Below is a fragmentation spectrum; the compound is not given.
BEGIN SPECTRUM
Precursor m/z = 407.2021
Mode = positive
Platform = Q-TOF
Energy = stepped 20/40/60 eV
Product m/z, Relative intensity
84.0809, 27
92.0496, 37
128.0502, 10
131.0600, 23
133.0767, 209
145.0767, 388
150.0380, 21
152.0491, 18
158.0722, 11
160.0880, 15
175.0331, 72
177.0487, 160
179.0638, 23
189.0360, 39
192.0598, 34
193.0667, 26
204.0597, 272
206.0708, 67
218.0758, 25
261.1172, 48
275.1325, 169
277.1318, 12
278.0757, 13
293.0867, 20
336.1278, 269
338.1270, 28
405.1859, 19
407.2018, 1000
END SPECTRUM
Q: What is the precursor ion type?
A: [M+H]+
Q: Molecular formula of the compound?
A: C22H26N6S
Q: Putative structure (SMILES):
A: Cc1sc2nc(CN3CCCC3)nc(NCc3nc4ccccc4n3C)c2c1C
